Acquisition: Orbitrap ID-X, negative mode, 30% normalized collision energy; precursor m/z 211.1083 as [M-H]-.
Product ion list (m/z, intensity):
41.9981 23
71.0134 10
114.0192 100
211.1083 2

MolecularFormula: C10H16N2O3
Which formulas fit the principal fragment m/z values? 114.0192 C4H4NO3-; 71.0134 C3H3O2-; 41.9981 CNO-
Are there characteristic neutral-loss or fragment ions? 41.9981 = cyanate
In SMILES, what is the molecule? CC(NC(=O)N1CC2CCC1C2)C(=O)O
